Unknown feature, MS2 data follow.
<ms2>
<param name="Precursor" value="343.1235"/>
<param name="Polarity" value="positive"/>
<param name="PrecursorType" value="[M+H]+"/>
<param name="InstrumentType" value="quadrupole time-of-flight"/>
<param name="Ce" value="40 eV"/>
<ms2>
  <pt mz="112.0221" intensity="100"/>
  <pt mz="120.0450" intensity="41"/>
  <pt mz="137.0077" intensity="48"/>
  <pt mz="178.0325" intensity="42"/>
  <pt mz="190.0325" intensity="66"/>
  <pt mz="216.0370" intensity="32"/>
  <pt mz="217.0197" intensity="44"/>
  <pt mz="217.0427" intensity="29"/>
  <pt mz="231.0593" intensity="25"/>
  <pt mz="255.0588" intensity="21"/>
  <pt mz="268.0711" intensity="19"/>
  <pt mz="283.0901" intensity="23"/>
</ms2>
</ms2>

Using [M+H]+, the arithmetic 343.1235 - 1.0073 gives 342.1162 Da for M.
Filtering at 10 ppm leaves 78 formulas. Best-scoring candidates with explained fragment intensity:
C14H19FN4O3S +0.1 ppm, 86%
C15H23N2O3PS -1.4 ppm, 81%
C10H18N10S2 +1.4 ppm, 83%
C17H18N4O2S +3.4 ppm, 86%
Result: C17H18N4O2S (+3.4 ppm, RDBE 11). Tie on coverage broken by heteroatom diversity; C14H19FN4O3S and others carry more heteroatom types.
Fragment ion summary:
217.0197 C9H5N4OS+, loss of C8H14O
178.0325 C9H8NOS+, loss of C8H11N3O
These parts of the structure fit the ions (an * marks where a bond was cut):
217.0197 *c1nc(-c2cn(CC3(*)COC3)nn2)cs1
178.0325 *c1csc(-c2ccccc2O)n1
Matched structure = 2-(4-{1-[(3-ethyloxetan-3-yl)methyl]-1H-1,2,3-triazol-4-yl}-1,3-thiazol-2-yl)phenol, C17H18N4O2S, CCC1(Cn2cc(-c3csc(-c4ccccc4O)n3)nn2)COC1
